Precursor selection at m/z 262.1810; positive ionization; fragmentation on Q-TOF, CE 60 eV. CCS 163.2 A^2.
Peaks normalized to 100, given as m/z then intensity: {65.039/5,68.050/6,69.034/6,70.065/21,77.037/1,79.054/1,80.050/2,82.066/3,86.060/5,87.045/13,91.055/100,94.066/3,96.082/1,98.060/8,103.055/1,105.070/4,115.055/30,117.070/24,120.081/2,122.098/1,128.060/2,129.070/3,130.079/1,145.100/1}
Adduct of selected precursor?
[M+H]+
Molecule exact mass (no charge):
261.1729
Assign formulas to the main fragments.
117.070 C9H9+; 115.055 C9H7+; 91.055 C7H7+; 87.045 C4H7O2+; 70.065 C4H8N+
What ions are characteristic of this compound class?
91.055 = benzyl/tropylium
Formula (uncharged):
C16H23NO2
double_bond_equivalents:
6
Structure, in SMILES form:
CC1CN(CCCC(=O)O)CCC1c1ccccc1
